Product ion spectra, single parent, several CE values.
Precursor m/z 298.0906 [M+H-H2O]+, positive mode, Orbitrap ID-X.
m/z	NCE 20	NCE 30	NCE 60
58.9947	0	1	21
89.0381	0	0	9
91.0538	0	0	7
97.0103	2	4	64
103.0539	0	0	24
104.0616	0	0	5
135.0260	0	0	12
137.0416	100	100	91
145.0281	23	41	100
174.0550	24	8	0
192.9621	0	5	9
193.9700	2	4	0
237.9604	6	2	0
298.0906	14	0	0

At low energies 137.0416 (C8H9S+) dominates the spectrum; 145.0281 (C9H5O2+) does so at high energies.
Q: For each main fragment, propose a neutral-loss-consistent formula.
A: 174.0550 C10H8NO2+; 145.0281 C9H5O2+; 137.0416 C8H9S+; 135.0260 C8H7S+; 103.0539 C8H7+; 97.0103 C5H5S+
Q: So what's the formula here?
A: C17H17NO3S
Q: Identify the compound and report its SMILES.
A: CC(O)(CNC(=O)c1cc2ccccc2o1)Cc1ccsc1
